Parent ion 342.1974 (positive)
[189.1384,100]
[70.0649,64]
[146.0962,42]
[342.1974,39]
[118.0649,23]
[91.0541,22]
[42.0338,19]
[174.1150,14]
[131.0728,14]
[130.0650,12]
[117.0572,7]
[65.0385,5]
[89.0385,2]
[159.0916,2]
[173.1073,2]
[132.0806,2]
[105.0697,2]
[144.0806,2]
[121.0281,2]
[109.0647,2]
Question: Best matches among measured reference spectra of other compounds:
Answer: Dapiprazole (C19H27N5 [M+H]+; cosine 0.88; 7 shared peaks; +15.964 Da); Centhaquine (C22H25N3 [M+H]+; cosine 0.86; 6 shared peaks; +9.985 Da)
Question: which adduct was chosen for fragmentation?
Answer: [M+H]+
Question: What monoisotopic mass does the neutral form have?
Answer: 341.1903
Question: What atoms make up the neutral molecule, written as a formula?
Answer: C20H24FN3O
Question: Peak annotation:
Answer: 189.1384 C12H17N2+, 174.1150 C11H14N2+, 146.0962 C10H12N+, 131.0728 C9H9N+, 118.0649 C8H8N+, 91.0541 C7H7+, 70.0649 C4H8N+, 42.0338 C2H4N+
Question: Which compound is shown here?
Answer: N-(4-fluorophenyl)-3-[4-(2-methylphenyl)piperazin-1-yl]propanamide
Question: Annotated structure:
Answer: Cc1ccccc1N1CCN(CCC(=O)Nc2ccc(F)cc2)CC1
Question: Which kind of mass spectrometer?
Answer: Orbitrap ID-X, MSn scans merged into one pseudo-MS2
Question: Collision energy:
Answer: stepped or merged NCE 20/30/40/60
